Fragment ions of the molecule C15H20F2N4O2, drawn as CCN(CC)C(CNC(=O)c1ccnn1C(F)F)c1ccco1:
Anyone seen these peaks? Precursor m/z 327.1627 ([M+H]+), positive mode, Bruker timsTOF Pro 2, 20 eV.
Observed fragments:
Mz 74.098 Int 13.6 [C4H12N+]
Mz 81.035 Int 12.3
Mz 120.045 Int 2.8
Mz 145.022 Int 7.7 [C5H3F2N2O+]
Mz 166.042 Int 2.8
Mz 186.067 Int 3.6
Mz 211.069 Int 6.1
Mz 214.062 Int 7.2 [C11H8N3O2+]
Mz 234.069 Int 97.9 [C11H9FN3O2+]
Mz 254.074 Int 100.0 [C11H10F2N3O2+]
Mz 327.164 Int 6.8 [C15H21F2N4O2+]
CCS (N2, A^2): 170.1
